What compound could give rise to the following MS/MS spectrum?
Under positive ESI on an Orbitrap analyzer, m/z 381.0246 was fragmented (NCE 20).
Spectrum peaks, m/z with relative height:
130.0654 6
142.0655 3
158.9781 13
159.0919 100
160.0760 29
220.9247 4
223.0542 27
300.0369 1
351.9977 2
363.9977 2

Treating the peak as [M+H]+ leaves a neutral of 381.0246 - 1.0073 = 380.0173 Da.
Within 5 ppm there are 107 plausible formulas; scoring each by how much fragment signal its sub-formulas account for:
C10H10F2N6O4S2 +0.1 ppm, 100%
C15H13ClN4O2S2 +1.3 ppm, 100%
C11H14FN4O4PS2 -1.3 ppm, 100%
C14H13N4O3PS2 +1.7 ppm, 100%
C12H14ClFN4O3S2 -1.7 ppm, 100%
While C15H13ClN4O2S2 and C10H10F2N6O4S2 explain an equal share of the peaks, the assignment goes to C15H13ClN4O2S2 (+1.3 ppm, RDBE 11).
Here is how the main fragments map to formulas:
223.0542 C10H11N2O2S+, loss of C5H3ClN2S
220.9247 C5H2ClN2O2S2+, loss of C10H12N2
159.0919 C10H11N2+, loss of C5H3ClN2O2S2
158.9781 C5H4ClN2S+, loss of C10H10N2O2S
130.0654 C9H8N+, loss of C6H6ClN3O2S2; indolylmethyl (quinolinium)
Portions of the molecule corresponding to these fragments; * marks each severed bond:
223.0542 *S(=O)(=O)n1cc(CCN)c2ccccc21
220.9247 *S(=O)(=O)c1c(Cl)nc2sccn12
159.0919 *n1cc(CCN)c2ccccc21
158.9781 *c1c(Cl)nc2sccn12
ID: O=S(=O)(c1c(Cl)nc2sccn12)n1cc(CCN)c2ccccc21  FORMULA: C15H13ClN4O2S2
